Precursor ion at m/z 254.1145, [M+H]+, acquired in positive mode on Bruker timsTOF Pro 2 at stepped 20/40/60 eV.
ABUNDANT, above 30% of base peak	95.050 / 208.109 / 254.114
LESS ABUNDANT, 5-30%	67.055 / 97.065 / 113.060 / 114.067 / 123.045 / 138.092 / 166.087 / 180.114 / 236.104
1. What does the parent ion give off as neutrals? CH2O2 (formic acid (or H2O + CO)) to 208.109
2. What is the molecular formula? C11H15N3O4
3. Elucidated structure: CC(NC(=O)C1(C(=O)O)CC1(C)C)c1ncon1
